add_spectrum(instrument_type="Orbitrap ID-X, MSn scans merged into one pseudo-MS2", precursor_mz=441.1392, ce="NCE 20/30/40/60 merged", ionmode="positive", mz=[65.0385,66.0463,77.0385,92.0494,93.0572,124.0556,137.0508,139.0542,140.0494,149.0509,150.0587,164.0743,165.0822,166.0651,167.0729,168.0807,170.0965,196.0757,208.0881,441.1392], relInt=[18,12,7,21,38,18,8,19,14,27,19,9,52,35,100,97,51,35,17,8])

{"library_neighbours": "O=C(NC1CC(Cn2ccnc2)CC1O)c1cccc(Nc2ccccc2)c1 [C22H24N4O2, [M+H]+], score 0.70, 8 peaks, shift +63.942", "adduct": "[M+H]+", "formula": "C22H21FN4O3S", "fragments": "196.0757 C13H10NO+, 170.0965 C12H12N+, 168.0807 C12H10N+, 166.0651 C12H8N+, 165.0822 C9H10FN2+, 149.0509 C8H6FN2+, 124.0556 C7H7FN+, 92.0494 C6H6N+", "smiles": "CN1c2ccc(F)cc2N(CCNC(=O)N(c2ccccc2)c2ccccc2)S1(=O)=O"}
